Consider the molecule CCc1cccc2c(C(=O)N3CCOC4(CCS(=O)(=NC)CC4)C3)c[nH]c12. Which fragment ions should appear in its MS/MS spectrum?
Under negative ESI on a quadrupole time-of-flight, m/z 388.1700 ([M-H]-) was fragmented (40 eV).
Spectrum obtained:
# Product m/z|relative abundance|label
388.171|1.00|C20H26N3O3S-
358.132|0.03|C19H22N2O3S-
340.203|0.04|
311.177|0.61|C19H23N2O2-
309.161|0.18|C19H21N2O2-
296.151|0.08|
281.130|0.05|C17H17N2O2-
269.129|0.17|C16H17N2O2-
227.120|0.03|C14H15N2O-
213.103|0.04|C13H13N2O-
199.087|0.07|C12H11N2O-
172.077|0.04|C11H10NO-
171.068|0.18|
144.082|0.66|C10H10N-
143.075|0.06|C10H9N-
78.001|0.04|CH4NOS-
CCS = 196.7
